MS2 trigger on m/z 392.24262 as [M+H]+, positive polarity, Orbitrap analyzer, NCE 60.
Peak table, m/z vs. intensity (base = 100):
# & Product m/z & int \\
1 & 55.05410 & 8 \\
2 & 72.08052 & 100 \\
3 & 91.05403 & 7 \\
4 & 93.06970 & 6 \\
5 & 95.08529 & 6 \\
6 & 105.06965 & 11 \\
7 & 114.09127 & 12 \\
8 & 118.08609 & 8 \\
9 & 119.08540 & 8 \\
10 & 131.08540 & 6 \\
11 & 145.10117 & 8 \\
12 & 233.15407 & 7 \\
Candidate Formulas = C16H34N5O4P (+1.3 ppm), C22H33NO5 (-1.4 ppm), C15H33N7O3S (-3.1 ppm), C23H37NS2 (-3.6 ppm), C19H34FNO6 (-4.3 ppm); 16 CHNOPSFCl formulas within 5 ppm
Formula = C22H33NO5
Np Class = Terpenoids / Sesquiterpenoids / Drimane sesquiterpenoids
Groups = ester, lactone, amide
Name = Berkedrimane A
Smiles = C(=O)(OC1CCC(C)(C)C2CC=C3C(=O)OCC3C12C)C(NC(C)=O)C(C)C
Reported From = Penicillium solitum
